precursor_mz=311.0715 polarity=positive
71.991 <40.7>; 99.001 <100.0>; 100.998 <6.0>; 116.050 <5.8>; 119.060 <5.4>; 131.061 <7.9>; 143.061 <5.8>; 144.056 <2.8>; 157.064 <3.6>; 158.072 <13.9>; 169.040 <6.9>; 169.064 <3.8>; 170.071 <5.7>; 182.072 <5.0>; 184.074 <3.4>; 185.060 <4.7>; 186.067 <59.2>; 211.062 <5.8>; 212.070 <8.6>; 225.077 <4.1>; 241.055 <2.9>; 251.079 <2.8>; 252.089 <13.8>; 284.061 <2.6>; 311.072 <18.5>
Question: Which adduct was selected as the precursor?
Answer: [M+H]+
Question: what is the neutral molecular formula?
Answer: C14H10N6OS
Question: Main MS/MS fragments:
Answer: 225.077 C12H9N4O+; 212.070 C11H8N4O+; 211.062 C11H7N4O+; 99.001 C3H3N2S+
Question: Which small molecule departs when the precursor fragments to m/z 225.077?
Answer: C2H2N2S
Question: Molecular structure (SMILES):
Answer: c1cccc(-n2ncc3c(=O)n(Cc4cnsn4)cnc32)c1
Question: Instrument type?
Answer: Bruker timsTOF Pro 2
Question: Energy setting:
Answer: 40 eV
Question: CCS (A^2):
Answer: 171.4
